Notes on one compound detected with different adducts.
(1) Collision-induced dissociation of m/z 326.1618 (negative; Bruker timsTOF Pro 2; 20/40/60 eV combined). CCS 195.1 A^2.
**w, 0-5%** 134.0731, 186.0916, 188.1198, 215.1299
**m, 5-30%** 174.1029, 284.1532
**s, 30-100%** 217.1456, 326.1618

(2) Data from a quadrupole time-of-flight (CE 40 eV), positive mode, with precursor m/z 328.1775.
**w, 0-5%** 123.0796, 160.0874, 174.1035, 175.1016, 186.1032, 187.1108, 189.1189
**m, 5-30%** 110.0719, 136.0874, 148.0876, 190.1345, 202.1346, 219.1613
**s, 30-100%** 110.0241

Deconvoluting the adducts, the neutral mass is 327.1691 from 326.1618 as [M-H]-; 327.1702 from 328.1775 as [M+H]+.
formula: C17H21N5O2
fragments: from the [M+H]+ precursor, 202.1346 C12H16N3+, 190.1345 C11H16N3+, 148.0876 C8H10N3+, 110.0719 C5H8N3+, 110.0241 C5H4NO2+
smiles: Cc1ocnc1C(=O)N1CC(c2nc(C3CC3)n[nH]2)C(C2CC2)C1
